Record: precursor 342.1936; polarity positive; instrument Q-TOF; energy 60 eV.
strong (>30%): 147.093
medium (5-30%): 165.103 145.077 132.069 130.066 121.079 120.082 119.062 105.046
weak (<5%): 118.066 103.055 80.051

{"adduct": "[M+H]+", "formula": "C18H23N5O2", "smiles": "Cc1noc(C2CCCN(C(=O)c3cc(N4CCCC4)ccn3)C2)n1"}
